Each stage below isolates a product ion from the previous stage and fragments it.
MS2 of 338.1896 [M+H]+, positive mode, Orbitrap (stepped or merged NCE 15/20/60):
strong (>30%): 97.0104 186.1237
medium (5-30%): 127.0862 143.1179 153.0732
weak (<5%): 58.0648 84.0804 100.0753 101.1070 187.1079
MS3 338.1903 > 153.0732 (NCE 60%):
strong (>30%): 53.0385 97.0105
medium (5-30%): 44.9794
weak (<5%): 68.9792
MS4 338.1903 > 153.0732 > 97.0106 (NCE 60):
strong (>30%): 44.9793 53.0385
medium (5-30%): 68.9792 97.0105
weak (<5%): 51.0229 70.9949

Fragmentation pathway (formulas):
C17H28N3O2S+ -(C8H15N3O2)-> C9H13S+ -(C4H8)-> C5H5S+
Question: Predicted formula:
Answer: C17H27N3O2S
Question: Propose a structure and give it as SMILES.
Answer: c1ccsc1C(CC(C)C)NC(=O)N1CCCN(C(C)=O)CC1
